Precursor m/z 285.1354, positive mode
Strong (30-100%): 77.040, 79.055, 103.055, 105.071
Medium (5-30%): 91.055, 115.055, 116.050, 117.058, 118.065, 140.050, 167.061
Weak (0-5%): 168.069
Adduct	[M+H]+
Formula	C15H16N4O2
Fragments	105.071 C8H9+; 103.055 C8H7+; 91.055 C7H7+; 79.055 C6H7+; 77.040 C6H5+
Smiles	COCc1cccc(CNc2ncnc3onc(C)c23)c1
Name	N-{[3-(methoxymethyl)phenyl]methyl}-3-methyl-[1,2]oxazolo[5,4-d]pyrimidin-4-amine
Instrument	Bruker timsTOF Pro 2
Collision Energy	60 eV
Ccs	170.3
